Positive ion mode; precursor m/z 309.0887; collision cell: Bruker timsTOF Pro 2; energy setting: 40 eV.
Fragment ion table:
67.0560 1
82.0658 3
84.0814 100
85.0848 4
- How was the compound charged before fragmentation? [M+H]+
- Formula: C12H15F3N2O2S
- Functional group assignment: secondary amine; sulfonamide; benzene ring; piperidine; trifluoromethyl
- SMILES: O=S(=O)(NC1CCNCC1)c1ccccc1C(F)(F)F
- Molecule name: N-(piperidin-4-yl)-2-(trifluoromethyl)benzene-1-sulfonamide
